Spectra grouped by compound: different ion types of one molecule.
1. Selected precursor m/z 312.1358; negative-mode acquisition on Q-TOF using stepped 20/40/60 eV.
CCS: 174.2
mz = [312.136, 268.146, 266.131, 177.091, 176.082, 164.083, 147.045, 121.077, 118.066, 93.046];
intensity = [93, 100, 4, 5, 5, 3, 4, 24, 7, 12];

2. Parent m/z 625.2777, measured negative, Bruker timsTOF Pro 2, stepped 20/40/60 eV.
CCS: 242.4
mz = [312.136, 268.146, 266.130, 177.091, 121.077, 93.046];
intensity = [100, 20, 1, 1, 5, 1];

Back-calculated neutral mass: 313.1431 from 312.1358 as [M-H]-; 313.1425 from 625.2777 as [2M-H]-.
What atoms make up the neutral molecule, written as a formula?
C17H19N3O3
Key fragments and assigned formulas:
from the [2M-H]- precursor, 312.136 C17H18N3O3-, 268.146 C16H18N3O-, 121.077 C7H9N2-
SMILES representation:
CC(C)c1ncncc1C(=O)NC(Cc1ccccc1)C(=O)O
